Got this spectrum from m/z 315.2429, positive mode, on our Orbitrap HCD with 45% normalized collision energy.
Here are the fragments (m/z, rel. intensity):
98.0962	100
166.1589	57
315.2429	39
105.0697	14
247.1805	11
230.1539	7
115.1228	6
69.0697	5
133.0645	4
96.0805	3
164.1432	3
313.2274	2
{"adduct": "[M+H]+", "neutral_mass": "314.2358", "formula": "C20H30N2O", "fragments": "247.1805 C15H23N2O+, 230.1539 C15H20NO+, 166.1589 C11H20N+, 105.0697 C8H9+, 98.0962 C6H12N+", "smiles": "O=C(CCc1ccccc1)NCC1CCN(C2CCCC2)CC1"}
